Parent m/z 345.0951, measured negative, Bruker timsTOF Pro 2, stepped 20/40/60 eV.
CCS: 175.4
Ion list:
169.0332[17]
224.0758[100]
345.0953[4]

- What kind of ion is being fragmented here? [M-H]-
- Calculate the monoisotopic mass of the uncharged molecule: 346.1021
- Determine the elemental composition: C14H22N2O4S2
- Substructure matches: sulfonamide, benzene ring
- Structure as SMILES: CCc1ccccc1S(=O)(=O)N(CCNS(C)(=O)=O)C1CC1
- Name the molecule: N-[2-(N-cyclopropyl-2-ethylbenzenesulfonamido)ethyl]methanesulfonamide
